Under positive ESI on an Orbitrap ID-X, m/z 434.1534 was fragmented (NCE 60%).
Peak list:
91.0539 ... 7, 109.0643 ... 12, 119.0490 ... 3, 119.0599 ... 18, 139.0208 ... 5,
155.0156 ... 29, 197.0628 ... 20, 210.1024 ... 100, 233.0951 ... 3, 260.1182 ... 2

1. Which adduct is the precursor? [M+H]+
2. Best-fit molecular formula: C24H23N3O3S
3. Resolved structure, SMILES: [nH]1c(-c2ccccc2NC(=O)CCCS(=O)(=O)c2ccc(C)cc2)nc2ccccc12
